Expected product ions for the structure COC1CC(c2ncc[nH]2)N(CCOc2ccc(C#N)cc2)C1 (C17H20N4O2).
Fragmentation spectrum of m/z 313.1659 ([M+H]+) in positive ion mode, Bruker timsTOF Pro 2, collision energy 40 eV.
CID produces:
strong (>30%): 94.0654 [C6H8N+] 213.1032 [C13H13N2O+]
medium (5-30%): 96.0811 [C6H10N+] 245.1295 [C14H17N2O2+]
weak (<5%): 78.0341 [C5H4N+] 80.0497 [C5H6N+] 146.0605 [C9H8NO+]
Collision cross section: 180.1
